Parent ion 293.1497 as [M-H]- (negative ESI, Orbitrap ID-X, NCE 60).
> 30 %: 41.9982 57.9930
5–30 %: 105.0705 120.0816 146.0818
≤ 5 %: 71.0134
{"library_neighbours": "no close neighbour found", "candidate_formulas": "C15H25ClF2O (+2.6 ppm), C15H22N2O4 (-3.3 ppm), C15H28ClFS (-4.9 ppm); 10 CHNOPSFCl formulas within 5 ppm", "formula": "C15H22N2O4", "fragments": "120.0816 C8H10N-; 57.9930 CNO2-; 41.9982 CNO-", "diagnostic_ions": "41.9982 = cyanate", "rdbe": "6", "class": "Benzenoids > Benzene and substituted derivatives > Benzoic acids and derivatives", "smiles": "Cc1cc(C)cc(C(=O)NOCCCCCC(=O)NO)c1"}
